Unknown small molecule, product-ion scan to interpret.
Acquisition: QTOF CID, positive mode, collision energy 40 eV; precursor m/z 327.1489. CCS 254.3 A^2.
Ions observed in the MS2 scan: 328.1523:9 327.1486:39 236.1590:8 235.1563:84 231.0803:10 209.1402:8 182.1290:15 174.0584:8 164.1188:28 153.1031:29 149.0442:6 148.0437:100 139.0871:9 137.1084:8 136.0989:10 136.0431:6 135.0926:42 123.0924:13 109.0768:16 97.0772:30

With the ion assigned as [M+H]+, the free molecule has mass 327.1489 - 1.0073 = 326.1416.
Of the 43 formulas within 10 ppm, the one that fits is C14H22N4O3S (+1.1 ppm, RDBE 6).
Candidate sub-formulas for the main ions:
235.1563 C12H19N4O+, loss of C2H4O2S
231.0803 C9H15N2O3S+, loss of C5H8N2
164.1188 C9H14N3+, loss of C5H9NO3S
153.1031 C8H13N2O+, loss of C6H10N2O2S
148.0437 C5H10NO2S+, loss of C9H13N3O
135.0926 C8H11N2+, loss of C6H12N2O3S
123.0924 C7H11N2+, loss of C7H12N2O3S
109.0768 C6H9N2+, loss of C8H14N2O3S
97.0772 C5H9N2+, loss of C9H14N2O3S
Annotation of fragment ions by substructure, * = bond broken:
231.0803 *C1CN(CC(=O)NC2CCS(=O)(=O)C2)C1
164.1188 *CN1CC(n2nc(C)cc2C)C1
135.0926 *CC(C*)n1nc(C)cc1C
109.0768 *C(*)n1nc(C)cc1C
The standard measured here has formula C14H22N4O3S and structure Cc1cc(C)n(C2CN(CC(=O)NC3CCS(=O)(=O)C3)C2)n1.
